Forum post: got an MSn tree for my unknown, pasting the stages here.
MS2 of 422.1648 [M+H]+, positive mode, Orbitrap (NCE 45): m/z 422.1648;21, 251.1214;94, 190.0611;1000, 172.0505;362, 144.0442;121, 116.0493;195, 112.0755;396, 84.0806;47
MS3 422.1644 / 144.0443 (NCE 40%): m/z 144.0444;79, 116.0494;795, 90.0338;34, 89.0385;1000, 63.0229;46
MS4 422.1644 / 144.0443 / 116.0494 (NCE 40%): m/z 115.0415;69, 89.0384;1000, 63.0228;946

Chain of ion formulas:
C22H24N5O2S+, minus C13H18N4OS gives C9H6NO+, minus CO gives C8H6N+
FORMULA: C22H23N5O2S
NAME: N-[3-(METHYLSULFANYL)PHENYL]-1-[5-(PYRIDIN-4-YL)-1H-PYRAZOLE-3-CARBONYL]PIPERIDINE-4-CARBOXAMIDE
SMILES: CSc1cccc(NC(=O)C2CCN(C(=O)c3cc(-c4ccncc4)n[nH]3)CC2)c1
